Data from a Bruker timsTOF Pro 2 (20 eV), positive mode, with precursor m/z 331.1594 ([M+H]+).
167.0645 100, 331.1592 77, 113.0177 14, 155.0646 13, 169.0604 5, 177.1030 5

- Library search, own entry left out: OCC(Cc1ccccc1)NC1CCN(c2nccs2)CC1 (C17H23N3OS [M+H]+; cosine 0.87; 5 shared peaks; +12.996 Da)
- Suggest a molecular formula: C17H22N4OS
- Annotate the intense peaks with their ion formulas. 177.1030 C10H13N2O+; 167.0645 C8H11N2S+; 155.0646 C7H11N2S+; 113.0177 C4H5N2S+
- List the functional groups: amide, aniline nitrogen, benzene ring, piperidine, thiazole
- Structural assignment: CCC(=O)Nc1cccc(NC2CCN(c3nccs3)CC2)c1
- Putative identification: N-(3-{[1-(1,3-thiazol-2-yl)piperidin-4-yl]amino}phenyl)propanamide
